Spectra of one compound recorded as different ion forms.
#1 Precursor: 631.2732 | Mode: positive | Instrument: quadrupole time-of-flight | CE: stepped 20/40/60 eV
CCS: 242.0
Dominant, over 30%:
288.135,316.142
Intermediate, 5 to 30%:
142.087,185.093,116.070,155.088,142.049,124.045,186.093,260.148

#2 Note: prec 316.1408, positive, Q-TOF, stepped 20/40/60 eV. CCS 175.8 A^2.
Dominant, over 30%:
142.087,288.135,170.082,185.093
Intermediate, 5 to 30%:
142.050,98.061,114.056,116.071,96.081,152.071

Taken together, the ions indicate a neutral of 315.1330 from 631.2732 as [2M+H]+; 315.1335 from 316.1408 as [M+H]+.
Elemental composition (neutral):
C15H17N5O3
Fragment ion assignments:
from the [2M+H]+ precursor, 316.142 C15H18N5O3+, 142.087 C7H12NO2+, 142.049 C6H8NO3+, 116.070 C5H10NO2+
Putative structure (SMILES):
CC(C(=O)N1CCC(C(=O)O)C1)n1nnc(-c2ccccc2)n1
